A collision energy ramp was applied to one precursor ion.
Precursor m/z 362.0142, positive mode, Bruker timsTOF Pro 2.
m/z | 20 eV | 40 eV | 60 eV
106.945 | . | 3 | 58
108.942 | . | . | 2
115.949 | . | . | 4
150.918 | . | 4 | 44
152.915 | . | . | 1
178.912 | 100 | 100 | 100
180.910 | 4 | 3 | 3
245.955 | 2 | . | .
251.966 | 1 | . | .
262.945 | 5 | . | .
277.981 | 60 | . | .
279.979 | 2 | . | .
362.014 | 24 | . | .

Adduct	[M+H]+
Fragments	277.981 C10H10Cl2NO2S+, 178.912 C5HCl2OS+, 150.918 C4HCl2S+
Formula	C13H13Cl2N3O3S
Smiles	COC1CC(c2nnc(C)o2)N(C(=O)c2cc(Cl)sc2Cl)C1
